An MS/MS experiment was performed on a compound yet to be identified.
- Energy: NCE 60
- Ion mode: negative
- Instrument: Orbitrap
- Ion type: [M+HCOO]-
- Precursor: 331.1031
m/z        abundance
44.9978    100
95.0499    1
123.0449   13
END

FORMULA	C13H18O7
CLASS	Organooxygen compounds / Carbohydrates and carbohydrate conjugates
NAME	Gastrodin
SMILES	OCc1ccc(OC2OC(CO)C(O)C(O)C2O)cc1
REPORTED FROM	Gastrodia elata, Gymnadenia conopsea, among others
